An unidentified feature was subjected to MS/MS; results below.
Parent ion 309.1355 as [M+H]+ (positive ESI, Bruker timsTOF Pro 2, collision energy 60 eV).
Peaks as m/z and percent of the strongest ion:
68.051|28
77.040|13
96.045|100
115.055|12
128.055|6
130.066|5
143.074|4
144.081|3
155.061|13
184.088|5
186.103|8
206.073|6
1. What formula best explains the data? C17H16N4O2
2. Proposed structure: Cc1nc(C)c(C(=O)N(C)c2ccc(-c3ccccc3)nn2)o1
